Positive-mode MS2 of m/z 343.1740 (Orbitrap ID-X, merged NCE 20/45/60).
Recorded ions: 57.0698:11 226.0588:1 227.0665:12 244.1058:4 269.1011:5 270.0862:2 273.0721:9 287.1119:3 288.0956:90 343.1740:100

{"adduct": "[M+H]+", "fragments": "269.1011 C12H12F3N4+, 244.1058 C11H13F3N3+, 57.0698 C4H9+", "formula": "C16H21F3N4O", "smiles": "CC(C)CNC(=O)c1cc2nc(C(C)(C)C)cc(C(F)(F)F)n2n1", "name": "5-tert-butyl-N-(2-methylpropyl)-7-(trifluoromethyl)pyrazolo[1,5-a]pyrimidine-2-carboxamide"}
